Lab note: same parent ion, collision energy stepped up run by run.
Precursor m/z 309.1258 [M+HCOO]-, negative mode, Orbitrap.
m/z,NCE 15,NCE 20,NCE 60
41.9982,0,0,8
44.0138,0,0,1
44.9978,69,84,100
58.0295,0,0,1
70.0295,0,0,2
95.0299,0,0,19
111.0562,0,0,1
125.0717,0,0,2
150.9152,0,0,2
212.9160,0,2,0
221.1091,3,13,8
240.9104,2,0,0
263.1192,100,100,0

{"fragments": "263.1192 C14H16FN2O2-; 221.1091 C12H14FN2O-; 95.0299 C6H4F-", "formula": "C14H17FN2O2", "smiles": "CC(=O)N1CCC(NC(=O)c2ccc(F)cc2)CC1"}
